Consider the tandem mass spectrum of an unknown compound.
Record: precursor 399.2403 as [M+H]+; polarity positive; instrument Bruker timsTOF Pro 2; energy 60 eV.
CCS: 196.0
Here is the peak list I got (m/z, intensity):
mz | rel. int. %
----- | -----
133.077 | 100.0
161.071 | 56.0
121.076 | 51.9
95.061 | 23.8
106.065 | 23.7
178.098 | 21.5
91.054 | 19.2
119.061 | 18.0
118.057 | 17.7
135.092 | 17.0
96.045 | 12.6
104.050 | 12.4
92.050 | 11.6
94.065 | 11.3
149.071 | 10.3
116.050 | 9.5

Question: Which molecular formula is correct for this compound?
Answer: C22H30N4O3
Question: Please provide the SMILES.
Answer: Cc1ccccc1OCC(=O)NCC1CC(=O)N(C(C)(C)C)C1c1cnn(C)c1
